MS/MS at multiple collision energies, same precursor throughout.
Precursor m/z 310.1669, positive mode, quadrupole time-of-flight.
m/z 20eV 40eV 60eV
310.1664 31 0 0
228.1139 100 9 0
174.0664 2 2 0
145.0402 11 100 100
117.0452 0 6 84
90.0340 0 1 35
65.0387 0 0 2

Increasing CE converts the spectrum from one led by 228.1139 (C13H14N3O+) to one led by 145.0402 (C8H5N2O+).
ADDUCT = [M+H]+
FORMULA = C17H19N5O
SMILES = Cc1nccn1C1CCCN(C(=O)c2cn3ccccc3n2)C1
